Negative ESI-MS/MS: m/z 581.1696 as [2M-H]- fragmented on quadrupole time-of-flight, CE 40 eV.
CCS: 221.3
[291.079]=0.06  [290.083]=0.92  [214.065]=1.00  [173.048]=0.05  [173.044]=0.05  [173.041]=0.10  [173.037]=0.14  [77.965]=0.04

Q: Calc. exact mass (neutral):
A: 291.0889
Q: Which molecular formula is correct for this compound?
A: C10H17N3O5S
Q: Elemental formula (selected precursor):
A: C20H33N6O10S2-
Q: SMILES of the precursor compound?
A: COCC(NS(=O)(=O)c1cnn(C(C)C)c1)C(=O)O
